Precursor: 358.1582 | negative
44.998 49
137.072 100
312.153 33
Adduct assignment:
[M+HCOO]-
Candidate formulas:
C15H21F2N3O2 (-0.6 ppm), C9H23N5O7 (+0.8 ppm), C12H28ClN3O2S (+2.9 ppm), C12H22F3N3O3 (-4.2 ppm), C8H18F3N9O (+4.3 ppm); 15 CHNOPSFCl formulas within 5 ppm
Suggest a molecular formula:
C15H21F2N3O2
Ion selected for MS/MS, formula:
C16H22F2N3O4-
Structure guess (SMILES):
CCOc1cccc(NC(=O)NC2(C)CCC(F)(F)CC2)n1
Which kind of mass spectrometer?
Orbitrap ID-X
Energy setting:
NCE 20
